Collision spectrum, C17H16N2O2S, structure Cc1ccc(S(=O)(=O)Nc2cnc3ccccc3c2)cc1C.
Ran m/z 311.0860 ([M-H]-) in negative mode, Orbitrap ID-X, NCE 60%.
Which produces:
63.9618: 69 O2S- / 116.0499: 53 / 121.0651: 152 / 141.0451: 134 C9H5N2- / 142.0528: 372 C9H6N2- / 143.0606: 1000 C9H7N2- / 169.0319: 87 C8H9O2S- / 220.1121: 40 / 245.1073: 451 / 247.1229: 189 / 311.0849: 153 C17H15N2O2S-
